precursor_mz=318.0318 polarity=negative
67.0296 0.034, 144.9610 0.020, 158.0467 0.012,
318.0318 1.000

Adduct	[M-H]-
Neutral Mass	319.0392
Formula	C14H11Cl2N5
Groups	benzene ring, imidazole, pyrimidine, aryl chloride
Smiles	n1cnc(NCc2ccc(Cl)cc2Cl)cc1-n1ccnc1
Name	N-[(2,4-dichlorophenyl)methyl]-6-(1H-imidazol-1-yl)pyrimidin-4-amine
Instrument	Orbitrap ID-X, MSn scans merged into one pseudo-MS2
Collision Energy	merged NCE 20/30/40/60
